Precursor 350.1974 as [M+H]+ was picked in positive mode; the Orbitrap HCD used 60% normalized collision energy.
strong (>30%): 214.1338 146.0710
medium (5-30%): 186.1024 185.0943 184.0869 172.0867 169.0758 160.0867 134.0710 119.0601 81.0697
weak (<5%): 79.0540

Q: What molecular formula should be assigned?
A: C20H23N5O
Q: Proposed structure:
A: c1ccc2[nH]c(N3CCC(COc4ccc(C5CC5)nn4)CC3)nc2c1
